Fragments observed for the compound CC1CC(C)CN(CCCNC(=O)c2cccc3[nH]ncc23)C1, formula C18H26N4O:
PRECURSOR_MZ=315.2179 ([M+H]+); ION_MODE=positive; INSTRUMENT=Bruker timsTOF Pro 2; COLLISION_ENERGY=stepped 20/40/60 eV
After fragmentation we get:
Mass	I [%]	ion
90.034	5.2
117.045	25.8	C7H5N2+
145.041	100.0	C8H5N2O+
202.098	49.9	C11H12N3O+
315.218	89.0	C18H27N4O+
